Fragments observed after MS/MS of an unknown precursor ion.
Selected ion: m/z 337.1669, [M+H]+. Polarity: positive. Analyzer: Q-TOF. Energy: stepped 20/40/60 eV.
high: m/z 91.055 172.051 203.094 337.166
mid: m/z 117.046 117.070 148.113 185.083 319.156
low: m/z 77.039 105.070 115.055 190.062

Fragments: 319.156 C19H19N4O+, 203.094 C10H11N4O+, 185.083 C10H9N4+, 172.051 C9H6N3O+, 148.113 C10H14N+, 117.070 C9H9+, 91.055 C7H7+, 77.039 C6H5+
Diagnostic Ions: 91.055 = benzyl/tropylium, 77.039 = phenyl
Formula: C19H20N4O2
Smiles: CN(C(=O)c1ncn(-c2ccccc2)n1)C(CO)Cc1ccccc1
Name: N-(1-hydroxy-3-phenylpropan-2-yl)-N-methyl-1-phenyl-1H-1,2,4-triazole-3-carboxamide
